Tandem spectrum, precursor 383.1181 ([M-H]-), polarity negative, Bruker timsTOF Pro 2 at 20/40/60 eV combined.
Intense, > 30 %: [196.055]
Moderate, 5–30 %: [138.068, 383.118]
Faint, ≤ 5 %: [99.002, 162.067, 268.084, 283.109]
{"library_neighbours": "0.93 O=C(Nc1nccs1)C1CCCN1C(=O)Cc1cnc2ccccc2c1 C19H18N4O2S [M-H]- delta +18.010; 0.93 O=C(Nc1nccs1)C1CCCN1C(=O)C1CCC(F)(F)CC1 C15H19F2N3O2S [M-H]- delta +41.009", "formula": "C19H20N4O3S", "smiles": "COc1ccc2[nH]cc(CC(=O)N3CCCC3C(=O)Nc3nccs3)c2c1"}
